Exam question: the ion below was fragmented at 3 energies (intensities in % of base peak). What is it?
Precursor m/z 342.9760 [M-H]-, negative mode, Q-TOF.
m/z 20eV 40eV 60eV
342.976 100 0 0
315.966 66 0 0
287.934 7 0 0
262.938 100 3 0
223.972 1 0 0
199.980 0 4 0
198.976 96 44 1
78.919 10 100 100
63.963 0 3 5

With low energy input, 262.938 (C8H8BrO3S-) is the prominent product ion; with high energy input, 78.919 (Br-) is.
formula: C12H13BrN2O3S
smiles: COc1ccc(Br)c(CS(=O)(=O)NC2(C#N)CC2)c1
